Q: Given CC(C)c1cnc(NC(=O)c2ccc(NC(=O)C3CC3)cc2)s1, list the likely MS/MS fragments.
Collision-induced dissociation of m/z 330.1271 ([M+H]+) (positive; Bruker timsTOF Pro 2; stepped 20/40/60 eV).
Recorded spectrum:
330.1276 <28> "C17H20N3O2S+"
188.0712 <83> "C11H10NO2+"
121.0289 <5>
120.0449 <100> "C7H6NO+"
92.0498 <16> "C6H6N+"
69.0335 <2> "C4H5O+"
Collision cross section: 188.1
